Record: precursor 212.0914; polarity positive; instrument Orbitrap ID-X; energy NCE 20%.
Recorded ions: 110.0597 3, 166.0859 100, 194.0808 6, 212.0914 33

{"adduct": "[M+H]+", "candidate_formulas": "C8H15F2NOS (-0.6 ppm), C10H13NO4 (-1.6 ppm), C5H14ClN5O2 (+2.5 ppm), C11H14FNS (+4.9 ppm)", "formula": "C10H13NO4", "name": "2-hydroxy-2-methyl-3-(6-methyl-2-oxo-1,2-dihydropyridin-1-yl)propanoic acid", "smiles": "Cc1cccc(=O)n1CC(C)(O)C(=O)O"}
